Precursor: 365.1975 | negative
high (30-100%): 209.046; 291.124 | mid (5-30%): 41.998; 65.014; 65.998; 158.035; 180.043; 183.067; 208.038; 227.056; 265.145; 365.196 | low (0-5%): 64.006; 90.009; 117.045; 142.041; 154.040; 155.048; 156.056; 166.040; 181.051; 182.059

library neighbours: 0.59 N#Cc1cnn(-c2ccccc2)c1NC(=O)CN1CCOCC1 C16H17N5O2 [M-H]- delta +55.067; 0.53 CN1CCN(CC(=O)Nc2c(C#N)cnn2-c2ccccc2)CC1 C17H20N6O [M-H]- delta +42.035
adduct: [M-H]-
neutral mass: 366.2056
candidate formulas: C13H27F5N4O2 (-1.7 ppm), C21H26N4O2 (-2.2 ppm), C15H32Cl2N6 (-4.8 ppm); 22 CHNOPSFCl formulas within 5 ppm
formula: C21H26N4O2
precursor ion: C21H25N4O2-
fragments: 291.124 C17H15N4O-, 265.145 C16H17N4-, 227.056 C11H7N4O2-, 209.046 C11H5N4O-, 180.043 C10H4N4-
smiles: CCC(C)OC(=O)c1c(N)n(C2CCCCC2)c2nc3ccccc3nc12
instrument: Orbitrap ID-X, MSn scans merged into one pseudo-MS2
collision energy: NCE 20/40/45/60 merged
